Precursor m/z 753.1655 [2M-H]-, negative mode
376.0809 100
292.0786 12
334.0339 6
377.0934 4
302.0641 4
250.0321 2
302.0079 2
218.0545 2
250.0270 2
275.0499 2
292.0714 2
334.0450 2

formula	C17H19N3O3S2
groups	ester, methoxy, thioether, thiophene, pyrimidine
smiles	CCCSc1nc2c(c(=O)[nH]1)C(c1cccs1)C(C(=O)OC)=C(C)N2
instrument	Bruker timsTOF Pro 2
collision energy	stepped 20/40/60 eV
ccs	266.1
